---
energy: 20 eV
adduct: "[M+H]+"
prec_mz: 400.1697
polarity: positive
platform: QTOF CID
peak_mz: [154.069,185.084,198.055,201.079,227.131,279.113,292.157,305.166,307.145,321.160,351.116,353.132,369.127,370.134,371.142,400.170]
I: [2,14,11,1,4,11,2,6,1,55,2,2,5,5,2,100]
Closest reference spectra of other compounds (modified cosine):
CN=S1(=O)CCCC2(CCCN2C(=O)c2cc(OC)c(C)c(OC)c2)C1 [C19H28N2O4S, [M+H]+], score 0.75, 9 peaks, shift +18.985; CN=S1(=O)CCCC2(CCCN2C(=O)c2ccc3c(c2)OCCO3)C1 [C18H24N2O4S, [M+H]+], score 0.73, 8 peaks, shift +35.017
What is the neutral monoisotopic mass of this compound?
399.1617
Neutral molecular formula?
C21H25N3O3S
Functional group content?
amide; benzene ring; pyridine; pyrrolidine
Structural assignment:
CN=S1(=O)CCCC2(CCCN2C(=O)c2cccc(Oc3ccccn3)c2)C1
What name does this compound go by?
7-(methylimino)-1-[3-(pyridin-2-yloxy)benzoyl]-7lambda6-thia-1-azaspiro[4.5]decan-7-one
